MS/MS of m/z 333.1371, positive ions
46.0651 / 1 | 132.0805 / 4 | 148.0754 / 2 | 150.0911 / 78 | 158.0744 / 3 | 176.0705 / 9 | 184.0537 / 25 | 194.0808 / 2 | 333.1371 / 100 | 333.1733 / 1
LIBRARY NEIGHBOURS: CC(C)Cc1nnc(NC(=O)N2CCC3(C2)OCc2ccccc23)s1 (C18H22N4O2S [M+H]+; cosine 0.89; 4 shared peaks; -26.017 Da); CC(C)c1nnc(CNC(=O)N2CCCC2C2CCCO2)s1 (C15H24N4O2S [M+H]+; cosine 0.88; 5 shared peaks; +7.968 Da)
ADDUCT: [M+H]+
NEUTRAL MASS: 332.1307
FORMULA: C16H20N4O2S
SMILES: CCCCc1nnc(NC(=O)N2CC(CO)c3ccccc32)s1
INSTRUMENT: Orbitrap ID-X
COLLISION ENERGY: NCE 15%
